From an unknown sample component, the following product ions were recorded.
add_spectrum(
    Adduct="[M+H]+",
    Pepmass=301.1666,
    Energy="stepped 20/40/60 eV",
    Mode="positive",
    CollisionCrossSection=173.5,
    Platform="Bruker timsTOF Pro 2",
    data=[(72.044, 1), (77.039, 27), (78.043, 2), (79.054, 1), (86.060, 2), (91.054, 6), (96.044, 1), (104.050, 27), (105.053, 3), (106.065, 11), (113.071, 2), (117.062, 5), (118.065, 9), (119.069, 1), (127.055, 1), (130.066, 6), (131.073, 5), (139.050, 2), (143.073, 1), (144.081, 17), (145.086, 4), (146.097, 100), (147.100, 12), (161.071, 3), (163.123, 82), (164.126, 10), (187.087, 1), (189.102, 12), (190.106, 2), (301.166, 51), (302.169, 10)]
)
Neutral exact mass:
300.1586
What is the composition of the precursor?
C16H21N4O2+
Determine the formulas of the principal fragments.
163.123 C10H15N2+, 146.097 C10H12N+, 77.039 C6H5+
Which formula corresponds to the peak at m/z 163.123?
C10H15N2+
For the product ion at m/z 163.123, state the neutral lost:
C6H6N2O2
Motif-indicating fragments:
77.039 = phenyl
What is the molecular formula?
C16H20N4O2
What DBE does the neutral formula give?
9
Present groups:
aniline nitrogen; urea; benzene ring; pyrrolidine
Proposed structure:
Cc1noc(C)c1NC(=O)NC1CCN(c2ccccc2)C1
Identify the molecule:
3-(3,5-dimethyl-1,2-oxazol-4-yl)-1-(1-phenylpyrrolidin-3-yl)urea
